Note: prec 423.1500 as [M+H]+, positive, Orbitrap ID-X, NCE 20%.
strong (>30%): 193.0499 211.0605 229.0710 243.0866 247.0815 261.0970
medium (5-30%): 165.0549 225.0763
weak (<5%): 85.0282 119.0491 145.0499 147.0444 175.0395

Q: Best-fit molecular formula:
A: C17H26O12
Q: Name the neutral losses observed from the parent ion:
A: C6H10O5 (an anhydrohexose) to 261.0970, C6H12O6 (a hexose) to 243.0866
Q: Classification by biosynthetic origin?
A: Terpenoids > Monoterpenoids
Q: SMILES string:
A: OC1C(O)C2C(C(=O)OC)=COC(OC3OC(CO)C(O)C(O)C3O)C2C1CO
Q: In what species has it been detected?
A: Nyctanthes arbor-tristis, Morinda coreia
